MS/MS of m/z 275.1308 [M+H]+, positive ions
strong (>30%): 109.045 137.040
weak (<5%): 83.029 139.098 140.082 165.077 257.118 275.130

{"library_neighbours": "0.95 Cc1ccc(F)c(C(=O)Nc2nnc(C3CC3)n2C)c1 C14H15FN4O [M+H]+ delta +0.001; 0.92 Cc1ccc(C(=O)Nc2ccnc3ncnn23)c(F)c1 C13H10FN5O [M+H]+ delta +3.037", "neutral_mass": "274.1230", "candidate_formulas": "C14H15FN4O (+1.9 ppm), C13H20ClFN2O (-4.7 ppm), C8H17F3N4O3 (-6.4 ppm), C15H24Cl2 (-7.2 ppm), C11H21F3O2S (+7.6 ppm); 21 CHNOPSFCl formulas within 10 ppm", "formula": "C14H15FN4O", "fragments": "137.040 C8H6FO+, 109.045 C7H6F+", "groups": "amide; benzene ring; aryl fluoride", "smiles": "Cc1ccc(C(=O)Nc2nnc3n2CCCC3)cc1F", "instrument": "Bruker timsTOF Pro 2", "collision_energy": "40 eV", "ccs": "163.5"}
